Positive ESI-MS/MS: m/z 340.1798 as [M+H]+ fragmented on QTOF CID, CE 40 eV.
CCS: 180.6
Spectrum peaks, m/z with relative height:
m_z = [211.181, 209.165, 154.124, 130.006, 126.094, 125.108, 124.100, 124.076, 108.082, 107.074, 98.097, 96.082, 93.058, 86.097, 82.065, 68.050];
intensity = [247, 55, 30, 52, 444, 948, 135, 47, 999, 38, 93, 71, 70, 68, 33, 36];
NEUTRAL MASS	339.1714
PRECURSOR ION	C17H27ClN3O2+
FRAGMENTS	211.181 C12H23N2O+, 125.108 C7H13N2+, 108.082 C7H10N+
FORMULA	C17H26ClN3O2
RDBE	6
GROUPS	amide; tertiary amine; pyridine; piperidine; aryl chloride
SMILES	CCC(C)(COc1ncccc1Cl)NC(=O)C1CCN(C)CC1
